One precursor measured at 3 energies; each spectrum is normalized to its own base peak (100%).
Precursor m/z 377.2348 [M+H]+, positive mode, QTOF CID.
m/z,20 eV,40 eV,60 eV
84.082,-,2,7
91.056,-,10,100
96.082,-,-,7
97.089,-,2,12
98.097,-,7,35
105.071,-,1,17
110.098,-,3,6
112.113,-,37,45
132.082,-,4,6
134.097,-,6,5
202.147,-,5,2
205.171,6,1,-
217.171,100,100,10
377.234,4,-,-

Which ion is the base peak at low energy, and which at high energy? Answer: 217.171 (C14H21N2+) and 91.056 (C7H7+), respectively.
FRAGMENTS: 217.171 C14H21N2+; 112.113 C7H14N+; 105.071 C8H9+; 98.097 C6H12N+; 97.089 C6H11N+; 91.056 C7H7+
FORMULA: C23H28N4O
SMILES: N1(Cc2ccccc2)CCN(CCc2nc3ccccc3c(=O)[nH]2)CC1(C)C
